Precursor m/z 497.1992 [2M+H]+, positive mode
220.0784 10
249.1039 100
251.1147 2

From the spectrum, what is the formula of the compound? C13H13FN2O2. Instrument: Bruker timsTOF Pro 2. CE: 20 eV. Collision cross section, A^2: 210.8.
